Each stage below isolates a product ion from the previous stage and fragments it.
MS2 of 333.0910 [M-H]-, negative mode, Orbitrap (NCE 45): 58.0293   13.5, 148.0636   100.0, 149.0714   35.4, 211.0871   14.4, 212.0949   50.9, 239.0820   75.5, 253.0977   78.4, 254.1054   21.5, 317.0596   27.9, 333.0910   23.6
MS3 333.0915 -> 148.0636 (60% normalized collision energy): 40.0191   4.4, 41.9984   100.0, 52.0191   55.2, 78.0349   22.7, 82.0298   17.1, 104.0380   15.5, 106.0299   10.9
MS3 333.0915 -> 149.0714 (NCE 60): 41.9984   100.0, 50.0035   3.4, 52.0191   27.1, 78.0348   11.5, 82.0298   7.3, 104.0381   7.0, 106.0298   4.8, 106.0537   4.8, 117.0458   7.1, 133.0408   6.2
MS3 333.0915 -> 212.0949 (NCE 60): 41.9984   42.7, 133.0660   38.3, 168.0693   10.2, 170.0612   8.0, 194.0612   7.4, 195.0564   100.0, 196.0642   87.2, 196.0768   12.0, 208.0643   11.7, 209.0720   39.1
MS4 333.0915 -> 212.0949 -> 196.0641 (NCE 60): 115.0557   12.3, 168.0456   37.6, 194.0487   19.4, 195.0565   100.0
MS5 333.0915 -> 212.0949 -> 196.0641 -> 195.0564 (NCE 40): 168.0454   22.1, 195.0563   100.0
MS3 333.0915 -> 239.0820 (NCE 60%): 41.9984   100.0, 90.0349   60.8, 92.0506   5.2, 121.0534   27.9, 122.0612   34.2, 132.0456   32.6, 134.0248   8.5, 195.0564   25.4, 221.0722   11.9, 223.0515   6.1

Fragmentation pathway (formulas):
C16H17N2O4S- -(C8H9O3S)-> C8H8N2O-
C16H17N2O4S- -(C8H8O3S)-> C8H9N2O-
1. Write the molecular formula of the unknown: C16H18N2O4S
2. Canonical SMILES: COc1ccc(C)cc1S(=O)(=O)Nc1ccc(NC(C)=O)cc1
